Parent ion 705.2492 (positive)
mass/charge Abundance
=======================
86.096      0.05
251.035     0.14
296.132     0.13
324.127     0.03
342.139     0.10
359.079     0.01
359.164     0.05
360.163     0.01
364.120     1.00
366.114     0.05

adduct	[2M+Na]+
formula	C16H23NO5S
precursor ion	C32H46N2NaO10S2+
fragments	364.120 C16H23NNaO5S+, 296.132 C15H22NO3S+, 86.096 C5H12N+
smiles	CCS(=O)(=O)c1cccc(CC(=O)NC(CC(C)C)C(=O)O)c1
name	(2R)-2-{2-[3-(ethanesulfonyl)phenyl]acetamido}-4-methylpentanoic acid
instrument	Bruker timsTOF Pro 2
collision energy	20/40/60 eV combined
ccs	256.6
